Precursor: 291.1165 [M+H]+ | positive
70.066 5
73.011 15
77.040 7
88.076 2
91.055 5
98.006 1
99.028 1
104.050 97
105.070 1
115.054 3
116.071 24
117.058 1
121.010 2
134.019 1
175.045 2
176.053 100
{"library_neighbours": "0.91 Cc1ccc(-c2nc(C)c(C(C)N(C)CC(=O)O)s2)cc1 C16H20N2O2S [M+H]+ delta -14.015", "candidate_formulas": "C15H18N2O2S (+1.1 ppm), C23H14 (-1.1 ppm), C13H23O3PS (-4.6 ppm), C8H15FN8OS (+6.4 ppm); 38 CHNOPSFCl formulas within 10 ppm", "formula": "C15H18N2O2S", "fragments": "176.053 C10H10NS+; 116.071 C5H10NO2+; 77.040 C6H5+; 70.066 C4H8N+", "diagnostic_ions": "77.040 = phenyl", "smiles": "Cc1nc(-c2ccccc2)sc1C(C)N(C)CC(=O)O", "instrument": "Bruker timsTOF Pro 2", "collision_energy": "60 eV", "ccs": "239.9"}
